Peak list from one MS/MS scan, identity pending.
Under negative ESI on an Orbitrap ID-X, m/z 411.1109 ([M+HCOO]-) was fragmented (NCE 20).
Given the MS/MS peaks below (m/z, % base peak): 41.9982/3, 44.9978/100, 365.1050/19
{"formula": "C21H19ClN2O2", "smiles": "COc1ccc(Cc2ccc(NC(N)=O)cc2)cc1-c1cccc(Cl)c1"}
